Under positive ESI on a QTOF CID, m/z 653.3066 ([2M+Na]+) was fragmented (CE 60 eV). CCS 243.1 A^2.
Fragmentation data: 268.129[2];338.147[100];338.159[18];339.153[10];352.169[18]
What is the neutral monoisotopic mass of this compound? 315.1583. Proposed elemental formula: C17H21N3O3. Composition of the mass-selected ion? C34H42N6NaO6+. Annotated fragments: 338.147 C17H21N3NaO3+.
